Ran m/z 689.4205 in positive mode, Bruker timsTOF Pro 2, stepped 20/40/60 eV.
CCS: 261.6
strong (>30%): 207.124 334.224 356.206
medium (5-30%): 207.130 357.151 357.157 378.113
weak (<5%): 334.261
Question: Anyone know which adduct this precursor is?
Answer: [2M+Na]+
Question: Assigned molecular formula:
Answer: C17H27N5O2
Question: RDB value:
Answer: 7
Question: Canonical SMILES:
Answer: C1CN(CC(=O)N2CCCC(C)C2)CCN1c1cncc(OC)n1
Question: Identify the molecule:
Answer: 2-[4-(6-methoxypyrazin-2-yl)piperazin-1-yl]-1-(3-methylpiperidin-1-yl)ethan-1-one
